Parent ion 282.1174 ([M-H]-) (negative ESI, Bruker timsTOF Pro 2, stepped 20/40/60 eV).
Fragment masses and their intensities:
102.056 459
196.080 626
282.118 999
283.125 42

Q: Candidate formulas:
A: C14H21NO3S (+1.6 ppm), C9H16F3N5O2 (-3.3 ppm), C9H22ClN5OS (+4.7 ppm); 18 CHNOPSFCl formulas within 10 ppm
Q: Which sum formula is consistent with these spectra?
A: C14H21NO3S
Q: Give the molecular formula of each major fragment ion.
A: 196.080 C10H14NOS-; 102.056 C4H8NO2-
Q: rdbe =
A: 5
Q: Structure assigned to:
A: 3-[4-(2,5-dimethylthiophen-3-yl)butanamido]-2-methylpropanoic acid
Q: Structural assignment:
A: C(=O)(CCCc1cc(C)sc1C)NCC(C)C(=O)O
